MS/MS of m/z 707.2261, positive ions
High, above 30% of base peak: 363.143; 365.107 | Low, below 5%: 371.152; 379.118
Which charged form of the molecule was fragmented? [2M+Na]+. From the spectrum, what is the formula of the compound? C19H16F2N2O2. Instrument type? Bruker timsTOF Pro 2. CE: 20/40/60 eV combined. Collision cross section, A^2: 246.3.
